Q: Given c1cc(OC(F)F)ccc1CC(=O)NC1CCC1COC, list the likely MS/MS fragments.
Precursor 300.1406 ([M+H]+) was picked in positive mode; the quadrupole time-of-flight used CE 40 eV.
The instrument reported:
MZ | height (%) | annotation
65.0386 | 2 | C5H5+
67.0544 | 23 | C5H7+
84.0808 | 47 | C5H10N+
107.0496 | 89 | C7H7O+
157.0466 | 100 | C8H7F2O+
